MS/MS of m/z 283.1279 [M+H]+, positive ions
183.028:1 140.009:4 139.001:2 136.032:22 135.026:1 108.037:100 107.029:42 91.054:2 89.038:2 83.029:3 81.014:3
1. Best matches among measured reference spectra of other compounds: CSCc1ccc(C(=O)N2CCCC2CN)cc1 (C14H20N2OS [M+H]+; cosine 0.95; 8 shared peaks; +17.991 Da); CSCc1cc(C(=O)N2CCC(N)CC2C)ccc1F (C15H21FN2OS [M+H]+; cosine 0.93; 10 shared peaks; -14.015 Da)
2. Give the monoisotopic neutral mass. 282.1202
3. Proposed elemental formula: C14H19FN2OS
4. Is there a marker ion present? 91.054 = benzyl/tropylium
5. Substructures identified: amide, primary amine, thioether, benzene ring, pyrrolidine, aryl fluoride
6. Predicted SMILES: CSCc1cc(C(=O)N2CCC(CN)C2)ccc1F
7. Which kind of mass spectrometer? Bruker timsTOF Pro 2
8. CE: 60 eV
9. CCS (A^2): 170.8
